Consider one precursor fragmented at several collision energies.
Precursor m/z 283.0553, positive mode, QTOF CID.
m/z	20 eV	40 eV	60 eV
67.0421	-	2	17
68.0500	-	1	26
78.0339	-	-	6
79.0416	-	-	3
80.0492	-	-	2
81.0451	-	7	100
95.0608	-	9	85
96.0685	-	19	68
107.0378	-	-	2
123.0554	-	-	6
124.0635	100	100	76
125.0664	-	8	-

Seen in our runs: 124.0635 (C6H8N2O+) tops the low-energy scan, 81.0451 (C4H5N2+) tops the high-energy scan.
{"adduct": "[M+H]+", "formula": "C12H11FN2O3S", "smiles": "Cn1cccc(NS(=O)(=O)c2ccc(F)cc2)c1=O"}
